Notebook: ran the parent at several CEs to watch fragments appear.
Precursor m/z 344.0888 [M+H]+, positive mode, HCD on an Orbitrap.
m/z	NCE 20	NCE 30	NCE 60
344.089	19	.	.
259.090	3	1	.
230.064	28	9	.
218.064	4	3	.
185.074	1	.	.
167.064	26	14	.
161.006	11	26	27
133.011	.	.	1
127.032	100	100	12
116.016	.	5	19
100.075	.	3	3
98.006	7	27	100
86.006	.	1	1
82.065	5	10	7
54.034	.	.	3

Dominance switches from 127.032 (C5H7N2S+) to 98.006 (C4H4NS+) across the collision energy range.
{"fragments": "230.064 C13H12NOS+, 167.064 C8H11N2S+, 161.006 C9H5OS+, 127.032 C5H7N2S+, 98.006 C4H4NS+", "formula": "C17H17N3OS2", "smiles": "O=C(NCC1CCN1Cc1nccs1)c1csc2ccccc12"}
